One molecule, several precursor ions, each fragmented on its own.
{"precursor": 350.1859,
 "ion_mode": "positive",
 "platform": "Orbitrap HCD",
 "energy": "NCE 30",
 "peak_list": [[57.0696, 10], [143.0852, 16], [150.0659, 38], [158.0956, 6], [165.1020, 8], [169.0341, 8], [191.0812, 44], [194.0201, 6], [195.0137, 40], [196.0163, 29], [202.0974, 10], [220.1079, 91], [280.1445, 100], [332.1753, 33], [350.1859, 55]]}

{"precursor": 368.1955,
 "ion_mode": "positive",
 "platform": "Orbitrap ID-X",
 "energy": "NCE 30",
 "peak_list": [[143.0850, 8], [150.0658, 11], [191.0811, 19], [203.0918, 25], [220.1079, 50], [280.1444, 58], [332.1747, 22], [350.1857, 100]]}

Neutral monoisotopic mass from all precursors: 367.1892 from 350.1859 as [M+H-H2O]+; 367.1882 from 368.1955 as [M+H]+.
Anyone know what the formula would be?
C21H25N3O3
Which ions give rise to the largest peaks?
from the [M+H-H2O]+ precursor, 332.1753 C21H22N3O+; 280.1445 C17H18N3O+; 220.1079 C11H14N3O2+; 191.0812 C10H11N2O2+; 150.0659 C7H8N3O+
Annotated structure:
O=C(Nc1cc(C(=O)N2CCC(O)(c3ccccc3)CC2)ccn1)C(C)C
